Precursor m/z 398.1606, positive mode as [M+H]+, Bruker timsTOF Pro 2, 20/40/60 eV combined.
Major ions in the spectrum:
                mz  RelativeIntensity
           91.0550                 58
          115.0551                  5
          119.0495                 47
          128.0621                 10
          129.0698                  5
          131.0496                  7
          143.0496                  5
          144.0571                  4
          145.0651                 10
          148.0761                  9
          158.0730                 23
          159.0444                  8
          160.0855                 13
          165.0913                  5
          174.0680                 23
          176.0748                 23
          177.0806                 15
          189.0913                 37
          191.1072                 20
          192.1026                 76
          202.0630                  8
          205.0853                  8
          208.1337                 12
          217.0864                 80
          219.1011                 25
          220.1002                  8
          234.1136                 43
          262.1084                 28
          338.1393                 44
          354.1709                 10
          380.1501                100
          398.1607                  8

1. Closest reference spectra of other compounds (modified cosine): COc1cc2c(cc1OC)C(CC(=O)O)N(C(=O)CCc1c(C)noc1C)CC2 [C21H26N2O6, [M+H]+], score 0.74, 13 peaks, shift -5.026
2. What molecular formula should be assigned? C22H23NO6
3. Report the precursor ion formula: C22H24NO6+
4. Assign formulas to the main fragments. 380.1501 C22H22NO5+, 217.0864 C13H13O3+, 192.1026 C11H14NO2+, 119.0495 C8H7O+, 91.0550 C7H7+
5. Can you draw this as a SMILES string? COc1cc2c(cc1OC)C(CC(=O)O)N(C(=O)C1Cc3ccccc3O1)CC2
